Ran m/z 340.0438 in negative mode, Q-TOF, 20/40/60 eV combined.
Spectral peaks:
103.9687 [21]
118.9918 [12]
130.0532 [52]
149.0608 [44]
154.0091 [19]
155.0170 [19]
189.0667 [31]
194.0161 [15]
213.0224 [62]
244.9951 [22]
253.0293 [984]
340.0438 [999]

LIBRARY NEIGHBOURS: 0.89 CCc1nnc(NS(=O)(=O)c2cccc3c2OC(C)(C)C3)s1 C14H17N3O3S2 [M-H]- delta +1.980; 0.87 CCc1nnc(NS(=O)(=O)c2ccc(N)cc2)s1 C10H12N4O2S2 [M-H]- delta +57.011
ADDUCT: [M-H]-
FORMULA: C13H15N3O4S2
FRAGMENTS: 213.0224 C9H9O4S-; 149.0608 C9H9O2-
SMILES: CCc1nnc(NS(=O)(=O)c2ccc(C)c(C(=O)OC)c2)s1
